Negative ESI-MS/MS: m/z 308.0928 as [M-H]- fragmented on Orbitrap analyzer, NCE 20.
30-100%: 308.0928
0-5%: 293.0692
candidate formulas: C18H15NO4 (-0.1 ppm), C8H19ClF3N5S (-0.3 ppm), C11H15N7O2S (-2.3 ppm), C12H21Cl2N3O2 (-3.3 ppm), C7H18ClF2N5O4 (-4.7 ppm); 26 CHNOPSFCl formulas within 5 ppm
formula: C18H15NO4
groups: ketone, methoxy, benzene ring, pyridine
smiles: O(C)c1cc(OC)cc2[nH]cc(C(=O)c3ccccc3)c(=O)c12
